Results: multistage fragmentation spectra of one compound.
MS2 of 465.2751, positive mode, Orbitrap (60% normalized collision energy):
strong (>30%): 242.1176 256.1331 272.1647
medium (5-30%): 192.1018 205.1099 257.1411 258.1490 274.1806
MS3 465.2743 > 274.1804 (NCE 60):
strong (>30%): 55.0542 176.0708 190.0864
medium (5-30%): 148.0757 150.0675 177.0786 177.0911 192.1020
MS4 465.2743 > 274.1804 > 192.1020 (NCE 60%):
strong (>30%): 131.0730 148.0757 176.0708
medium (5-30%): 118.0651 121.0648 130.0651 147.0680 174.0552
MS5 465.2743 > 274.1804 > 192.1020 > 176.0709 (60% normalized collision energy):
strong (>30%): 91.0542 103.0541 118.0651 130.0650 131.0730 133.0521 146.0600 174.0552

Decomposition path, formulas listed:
C28H37N2O4+ -(C11H13NO2)-> C17H24NO2+ -(C6H10)-> C11H14NO2+ -(CH4)-> C10H10NO2+
What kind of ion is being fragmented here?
[M+H]+
What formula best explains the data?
C28H36N2O4
Class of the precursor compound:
Alkaloids and derivatives / Emetine alkaloids
Molecular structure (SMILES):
CCC1CN2CCc3cc(OC)c(OC)cc3C2CC1CC1=NCCc2cc(O)c(OC)cc21
Name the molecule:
Psychotrine
